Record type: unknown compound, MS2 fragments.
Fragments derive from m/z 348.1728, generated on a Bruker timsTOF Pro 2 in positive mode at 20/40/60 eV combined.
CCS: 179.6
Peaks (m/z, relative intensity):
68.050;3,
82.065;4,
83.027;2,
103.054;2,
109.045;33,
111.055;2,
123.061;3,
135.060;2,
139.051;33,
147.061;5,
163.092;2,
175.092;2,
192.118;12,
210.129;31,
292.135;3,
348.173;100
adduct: [M+H]+
neutral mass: 347.1645
fragments: 210.129 C12H17FNO+, 139.051 C6H7N2O2+, 109.045 C7H6F+
diagnostic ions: 109.045 = fluorobenzyl
formula: C18H22FN3O3
groups: amide; alcohol; benzene ring; pyrrolidine; aryl fluoride
smiles: Cc1noc(CCC(=O)N2CCC(CO)(Cc3ccc(F)cc3)C2)n1
